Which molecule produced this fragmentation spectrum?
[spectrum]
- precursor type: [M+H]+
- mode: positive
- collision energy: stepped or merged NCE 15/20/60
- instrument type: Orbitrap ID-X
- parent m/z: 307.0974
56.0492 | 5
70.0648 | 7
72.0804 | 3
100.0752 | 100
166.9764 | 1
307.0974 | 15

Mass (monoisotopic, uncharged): 306.0899. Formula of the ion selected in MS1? C12H15N6O2S+. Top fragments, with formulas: 100.0752 C5H10NO+; 70.0648 C4H8N+; 56.0492 C3H6N+. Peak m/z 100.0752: C5H10NO+. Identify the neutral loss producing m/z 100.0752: C7H5N5OS. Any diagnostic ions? 100.0752 = methylene-morpholinium. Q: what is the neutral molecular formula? C12H14N6O2S. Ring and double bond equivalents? 9. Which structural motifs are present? tertiary amine; morpholine. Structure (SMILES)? Cc1cc(-c2nn3c(CN4CCOCC4)nnc3s2)no1.
